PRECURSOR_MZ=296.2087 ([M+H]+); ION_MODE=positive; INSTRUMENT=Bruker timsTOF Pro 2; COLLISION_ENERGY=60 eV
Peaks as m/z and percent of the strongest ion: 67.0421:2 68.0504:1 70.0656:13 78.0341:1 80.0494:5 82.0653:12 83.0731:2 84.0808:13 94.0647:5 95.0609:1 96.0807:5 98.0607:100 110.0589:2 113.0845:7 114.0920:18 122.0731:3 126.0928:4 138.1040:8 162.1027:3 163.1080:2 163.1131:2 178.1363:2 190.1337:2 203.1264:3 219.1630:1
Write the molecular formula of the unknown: C14H25N5O2
Structure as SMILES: COCC1(C(N)=O)CCCN1Cc1n[nH]c(C(C)(C)C)n1
